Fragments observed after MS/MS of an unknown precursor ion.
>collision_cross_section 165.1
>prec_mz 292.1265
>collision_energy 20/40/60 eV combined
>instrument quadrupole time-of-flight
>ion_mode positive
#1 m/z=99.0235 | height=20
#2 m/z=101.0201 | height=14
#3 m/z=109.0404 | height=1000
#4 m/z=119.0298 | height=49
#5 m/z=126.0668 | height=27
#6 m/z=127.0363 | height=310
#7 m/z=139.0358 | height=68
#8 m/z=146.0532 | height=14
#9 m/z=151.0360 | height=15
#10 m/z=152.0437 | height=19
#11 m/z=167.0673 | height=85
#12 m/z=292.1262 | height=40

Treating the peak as [M+H]+ leaves a neutral of 292.1265 - 1.0073 = 291.1192 Da.
Entry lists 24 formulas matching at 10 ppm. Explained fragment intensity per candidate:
C10H13N9O2 0.0 ppm, 97%
C12H16F3N3O2 -0.8 ppm, 95%
C15H15F2N3O +3.1 ppm, 100%
C12H19F2N3OS -8.5 ppm, 95%
Assigned: C15H15F2N3O; ppm error +3.1; rings + double bonds 9.
Reading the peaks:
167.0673 C10H9F2+, loss of C5H7N3O
139.0358 C8H5F2+, loss of C7H11N3O
127.0363 C7H5F2+, loss of C8H11N3O
109.0404 C5H5N2O+, loss of C10H11F2N
Structural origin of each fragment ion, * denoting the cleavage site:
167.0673 *CC1(c2ccc(F)cc2F)CC1
109.0404 *C(=O)c1cnn(C)c1
Record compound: N-{[1-(2,4-difluorophenyl)cyclopropyl]methyl}-1-methyl-1H-pyrazole-4-carboxamide [C15H15F2N3O] Cn1cc(C(=O)NCC2(c3ccc(F)cc3F)CC2)cn1
